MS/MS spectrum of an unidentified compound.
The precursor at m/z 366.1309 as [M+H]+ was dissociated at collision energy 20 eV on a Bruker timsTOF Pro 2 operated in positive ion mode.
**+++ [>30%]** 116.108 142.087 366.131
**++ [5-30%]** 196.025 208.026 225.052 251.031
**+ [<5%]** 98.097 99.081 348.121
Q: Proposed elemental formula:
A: C17H23N3O2S2
Q: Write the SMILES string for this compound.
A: c1(-c2ccc(CCNC(=O)N3CCC(CO)CC3)s2)csc(C)n1
